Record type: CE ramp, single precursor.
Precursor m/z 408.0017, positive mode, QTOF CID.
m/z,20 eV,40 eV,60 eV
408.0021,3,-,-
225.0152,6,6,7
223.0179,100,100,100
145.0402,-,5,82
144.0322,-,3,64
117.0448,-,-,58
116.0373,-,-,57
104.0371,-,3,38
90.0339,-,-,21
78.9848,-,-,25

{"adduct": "[M+H]+", "formula": "C16H14BrN3O3S", "smiles": "Cc1cc(NC(=O)c2nc(S(C)(=O)=O)n3ccccc23)ccc1Br"}
